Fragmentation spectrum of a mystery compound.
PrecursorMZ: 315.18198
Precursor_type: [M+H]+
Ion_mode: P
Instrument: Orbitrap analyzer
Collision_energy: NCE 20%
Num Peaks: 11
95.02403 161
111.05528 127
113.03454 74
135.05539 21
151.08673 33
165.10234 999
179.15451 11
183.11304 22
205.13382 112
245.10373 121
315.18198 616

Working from [M+H]+: M = 315.18198 - 1.0073 = 314.1747 Da.
Of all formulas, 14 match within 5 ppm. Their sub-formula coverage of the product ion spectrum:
C17H22N4O2 +1.4 ppm, 100%
C14H23FN4O3 -2.3 ppm, 93%
C15H27N2O3P -3.9 ppm, 93%
Of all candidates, C17H22N4O2 explains the product ions best (+1.4 ppm, RDBE 9).
Key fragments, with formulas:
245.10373 C12H13N4O2+, loss of C5H10
205.13382 C12H17N2O+, loss of C5H6N2O
165.10234 C9H13N2O+, loss of C8H10N2O
151.08673 C8H11N2O+, loss of C9H12N2O
95.02403 C4H3N2O+, loss of C13H20N2O
These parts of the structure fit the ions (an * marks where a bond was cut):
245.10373 *n1nccc1C(=O)N1CC(C)Oc2ncccc21
165.10234 *C(=O)c1ccnn1C(CC)CC
151.08673 *N1CC(C)Oc2ncccc21
95.02403 *C(=O)c1ccnn1*
Verdict: CCC(CC)n1nccc1C(=O)N1CC(C)Oc2ncccc21 (formula C17H22N4O2).
